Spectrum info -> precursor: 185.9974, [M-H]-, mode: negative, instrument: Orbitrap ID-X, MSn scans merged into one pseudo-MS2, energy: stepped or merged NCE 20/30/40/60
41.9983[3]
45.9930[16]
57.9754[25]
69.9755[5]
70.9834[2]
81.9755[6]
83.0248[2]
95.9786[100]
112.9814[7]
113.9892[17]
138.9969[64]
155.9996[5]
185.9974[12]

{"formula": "C5H5N3O3S", "neutral_losses": "NO (nitric oxide) to 155.9996", "smiles": "CC(=O)Nc1ncc([N+](=O)[O-])s1", "name": "Nithiamide"}
